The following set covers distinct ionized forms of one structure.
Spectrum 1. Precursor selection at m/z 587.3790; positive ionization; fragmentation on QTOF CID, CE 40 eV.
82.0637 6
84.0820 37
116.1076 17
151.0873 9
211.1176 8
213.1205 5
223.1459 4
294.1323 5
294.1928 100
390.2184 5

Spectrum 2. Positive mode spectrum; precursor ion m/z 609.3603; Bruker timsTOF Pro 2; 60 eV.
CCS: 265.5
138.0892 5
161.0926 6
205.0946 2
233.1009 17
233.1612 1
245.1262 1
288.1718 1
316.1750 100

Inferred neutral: 293.1859 from 587.3790 as [2M+H]+; 293.1855 from 609.3603 as [2M+Na]+
1. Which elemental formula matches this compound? C14H23N5O2
2. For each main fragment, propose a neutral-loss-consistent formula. from the [2M+H]+ precursor, 294.1928 C14H24N5O2+, 211.1176 C9H15N4O2+, 116.1076 C6H14NO+, 84.0820 C5H10N+, 82.0637 C5H8N+
3. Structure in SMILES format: CC(NC(=O)c1cn(C2CCNCC2)nn1)C1CCCO1
